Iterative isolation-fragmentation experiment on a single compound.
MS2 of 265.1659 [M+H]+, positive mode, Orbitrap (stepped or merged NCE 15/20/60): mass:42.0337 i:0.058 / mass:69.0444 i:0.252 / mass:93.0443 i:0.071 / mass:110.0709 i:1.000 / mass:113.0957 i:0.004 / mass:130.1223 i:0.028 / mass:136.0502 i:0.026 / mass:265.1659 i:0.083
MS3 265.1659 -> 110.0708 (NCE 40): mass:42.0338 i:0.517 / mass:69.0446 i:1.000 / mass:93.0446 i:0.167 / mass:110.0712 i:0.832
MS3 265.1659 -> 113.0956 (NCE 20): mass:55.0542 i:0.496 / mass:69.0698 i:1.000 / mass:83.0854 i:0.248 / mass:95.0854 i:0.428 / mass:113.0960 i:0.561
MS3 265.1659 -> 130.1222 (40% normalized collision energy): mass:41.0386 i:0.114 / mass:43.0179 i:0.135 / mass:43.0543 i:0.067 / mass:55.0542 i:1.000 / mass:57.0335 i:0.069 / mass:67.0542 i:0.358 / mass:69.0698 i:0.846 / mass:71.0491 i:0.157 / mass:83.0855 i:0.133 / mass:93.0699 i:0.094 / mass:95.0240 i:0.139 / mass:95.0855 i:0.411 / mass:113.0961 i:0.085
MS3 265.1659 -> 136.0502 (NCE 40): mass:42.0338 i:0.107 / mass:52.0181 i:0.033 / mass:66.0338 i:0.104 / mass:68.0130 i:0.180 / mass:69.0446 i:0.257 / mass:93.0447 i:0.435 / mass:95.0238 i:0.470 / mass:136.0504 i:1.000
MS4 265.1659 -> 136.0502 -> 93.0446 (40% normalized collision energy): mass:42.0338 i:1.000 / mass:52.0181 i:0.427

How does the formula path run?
C13H21N4O2+ -(C8H13NO2)-> C5H8N3+
C13H21N4O2+ -(C6H8N4O)-> C7H13O+
C13H21N4O2+ -(C6H5N3O)-> C7H16NO+
C13H21N4O2+ -(C7H15NO)-> C6H6N3O+ -(CHNO)-> C5H5N2+
{"formula": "C13H20N4O2", "smiles": "Cc1nccc(NC(=O)NC(C)C2CCOCC2)n1"}
